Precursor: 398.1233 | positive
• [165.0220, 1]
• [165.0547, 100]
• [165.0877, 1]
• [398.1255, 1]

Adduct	[M+H]+
Candidate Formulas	C21H19NO7 (-0.3 ppm), C11H23ClF3N5O3S (-0.5 ppm), C18H19F3N3O2P (-1.7 ppm); 77 CHNOPSFCl formulas within 5 ppm
Formula	C21H19NO7
Precursor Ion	C21H20NO7+
Fragments	165.0547 C9H9O3+
Groups	ester; methoxy; benzene ring
Smiles	COc1cccc(C(=O)OCc2cc(-c3ccc4c(c3)OCCO4)on2)c1OC
Instrument	Orbitrap ID-X
Collision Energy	15% (normalized)
